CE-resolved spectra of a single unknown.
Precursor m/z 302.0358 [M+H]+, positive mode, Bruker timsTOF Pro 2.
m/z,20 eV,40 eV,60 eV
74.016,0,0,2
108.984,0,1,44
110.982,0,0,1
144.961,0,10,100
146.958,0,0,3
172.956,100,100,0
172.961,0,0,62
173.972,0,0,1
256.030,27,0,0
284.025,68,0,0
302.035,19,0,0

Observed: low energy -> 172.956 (C7H3Cl2O+) base peak; high energy -> 144.961 (C6H3Cl2+) base peak.
Q: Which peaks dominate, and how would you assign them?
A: 284.025 C13H12Cl2NO2+, 256.030 C12H12Cl2NO+, 172.956 C7H3Cl2O+, 144.961 C6H3Cl2+, 108.984 C6H2Cl+
Q: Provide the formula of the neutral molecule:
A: C13H13Cl2NO3
Q: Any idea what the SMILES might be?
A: O=C(O)C1CCCN(C(=O)c2c(Cl)cccc2Cl)C1
